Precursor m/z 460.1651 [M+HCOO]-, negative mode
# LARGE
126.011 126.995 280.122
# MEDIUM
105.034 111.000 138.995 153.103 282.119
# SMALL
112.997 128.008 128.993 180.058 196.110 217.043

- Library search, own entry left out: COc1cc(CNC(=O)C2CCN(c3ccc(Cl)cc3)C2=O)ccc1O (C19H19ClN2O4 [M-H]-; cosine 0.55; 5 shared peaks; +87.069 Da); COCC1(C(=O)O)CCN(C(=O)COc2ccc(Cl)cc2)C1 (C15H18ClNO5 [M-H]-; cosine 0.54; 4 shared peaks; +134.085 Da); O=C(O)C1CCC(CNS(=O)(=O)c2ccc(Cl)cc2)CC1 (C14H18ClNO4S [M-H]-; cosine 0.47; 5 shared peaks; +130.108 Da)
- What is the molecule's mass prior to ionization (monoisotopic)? 415.1663
- Formulas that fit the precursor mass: C22H26ClN3O3 (+1.5 ppm), C10H26ClF4N9S (+3.0 ppm), C14H31Cl2N7OS (-4.5 ppm); 123 CHNOPSFCl formulas within 10 ppm
- Give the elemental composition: C22H26ClN3O3
- Precursor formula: C23H27ClN3O5-
- Structural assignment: CNC(=O)CN1CCC(NC(=O)C(Oc2ccc(Cl)cc2)c2ccccc2)CC1
- Which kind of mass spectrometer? Bruker timsTOF Pro 2
- Energy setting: 40 eV
- Collision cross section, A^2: 213.4
